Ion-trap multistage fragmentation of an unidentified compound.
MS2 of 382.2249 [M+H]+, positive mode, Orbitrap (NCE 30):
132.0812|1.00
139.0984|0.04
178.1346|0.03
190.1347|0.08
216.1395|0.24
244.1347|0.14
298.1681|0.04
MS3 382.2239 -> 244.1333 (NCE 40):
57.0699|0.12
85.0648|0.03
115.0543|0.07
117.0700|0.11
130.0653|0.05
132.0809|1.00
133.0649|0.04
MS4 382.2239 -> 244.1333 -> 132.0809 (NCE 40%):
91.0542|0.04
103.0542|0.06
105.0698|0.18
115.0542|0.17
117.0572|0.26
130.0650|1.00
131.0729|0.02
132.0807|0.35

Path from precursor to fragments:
C21H28N5O2+ -(C6H10N4)-> C15H18NO2+ -(C6H8O2)-> C9H10N+
1. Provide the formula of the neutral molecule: C21H27N5O2
2. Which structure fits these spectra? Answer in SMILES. c1(C)nnc2n1CCN(C(=O)C1Cc3ccccc3CN1C(=O)CC(C)C)C2
